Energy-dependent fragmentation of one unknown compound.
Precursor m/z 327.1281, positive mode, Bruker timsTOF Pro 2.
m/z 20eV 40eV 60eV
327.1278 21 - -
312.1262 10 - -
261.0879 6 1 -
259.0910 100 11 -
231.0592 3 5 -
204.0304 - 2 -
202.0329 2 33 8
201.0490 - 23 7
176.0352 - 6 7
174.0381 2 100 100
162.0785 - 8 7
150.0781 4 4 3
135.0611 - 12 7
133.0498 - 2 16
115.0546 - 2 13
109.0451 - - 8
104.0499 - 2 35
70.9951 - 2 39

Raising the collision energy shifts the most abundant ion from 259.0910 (C14H15N2OS+) to 174.0381 (C10H8NS+).
adduct	[M+H]+
formula	C17H18N4OS
smiles	O=C(Cc1csc(-c2ccccc2)n1)NCCCn1ccnc1
